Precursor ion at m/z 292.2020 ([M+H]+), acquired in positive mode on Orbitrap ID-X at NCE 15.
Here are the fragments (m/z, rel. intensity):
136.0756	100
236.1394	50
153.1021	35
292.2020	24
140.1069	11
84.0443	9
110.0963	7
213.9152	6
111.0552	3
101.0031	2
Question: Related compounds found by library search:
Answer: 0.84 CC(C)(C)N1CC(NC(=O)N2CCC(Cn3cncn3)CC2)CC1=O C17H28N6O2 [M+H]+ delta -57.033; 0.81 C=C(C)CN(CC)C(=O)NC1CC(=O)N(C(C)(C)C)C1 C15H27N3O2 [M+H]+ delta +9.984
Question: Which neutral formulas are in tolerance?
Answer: C16H25N3O2 (+0.2 ppm), C11H26ClN7 (+3.1 ppm), C13H26FN3O3 (-3.8 ppm); 4 CHNOPSFCl formulas within 5 ppm
Question: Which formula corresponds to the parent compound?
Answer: C16H25N3O2
Question: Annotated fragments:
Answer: 236.1394 C12H18N3O2+; 153.1021 C8H13N2O+; 140.1069 C8H14NO+; 136.0756 C8H10NO+; 110.0963 C7H12N+; 84.0443 C4H6NO+
Question: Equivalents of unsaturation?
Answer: 6
Question: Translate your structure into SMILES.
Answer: CC(C)n1cccc1C(=O)NC1CC(=O)N(C(C)(C)C)C1
Question: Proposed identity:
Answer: N-(1-tert-butyl-5-oxopyrrolidin-3-yl)-1-(propan-2-yl)-1H-pyrrole-2-carboxamide
